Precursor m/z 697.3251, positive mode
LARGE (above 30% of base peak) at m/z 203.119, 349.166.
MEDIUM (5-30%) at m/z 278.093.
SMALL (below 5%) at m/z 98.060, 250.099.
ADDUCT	[2M+H]+
NEUTRAL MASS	348.1586
FORMULA	C20H20N4O2
NAME	N-[(5-phenyl-1,2,4-oxadiazol-3-yl)methyl]-3-(pyrrolidine-1-carbonyl)aniline
SMILES	O=C(c1cccc(NCc2noc(-c3ccccc3)n2)c1)N1CCCC1
INSTRUMENT	Bruker timsTOF Pro 2
COLLISION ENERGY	40 eV
CCS	252.1
